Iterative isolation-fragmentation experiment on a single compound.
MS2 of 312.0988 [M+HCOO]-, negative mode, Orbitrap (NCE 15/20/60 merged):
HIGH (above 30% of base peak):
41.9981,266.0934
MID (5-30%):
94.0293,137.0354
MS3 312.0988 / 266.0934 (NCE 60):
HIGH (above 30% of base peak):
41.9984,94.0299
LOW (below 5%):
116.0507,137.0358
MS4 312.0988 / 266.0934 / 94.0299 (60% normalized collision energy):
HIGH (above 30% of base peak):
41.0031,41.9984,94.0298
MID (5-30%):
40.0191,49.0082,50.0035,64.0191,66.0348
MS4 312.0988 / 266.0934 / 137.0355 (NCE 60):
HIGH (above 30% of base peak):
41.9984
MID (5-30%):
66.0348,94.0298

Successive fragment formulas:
C16H14N3O4-, minus CH2O2 gives C15H12N3O2-, minus C10H8N2O gives C5H4NO-
C16H14N3O4-, minus CH2O2 gives C15H12N3O2-, minus C9H7N gives C6H5N2O2-
Q: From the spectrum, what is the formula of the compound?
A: C15H13N3O2
Q: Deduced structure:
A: O=C(NCc1cc2ccccc2[nH]1)c1cc[nH]c(=O)c1
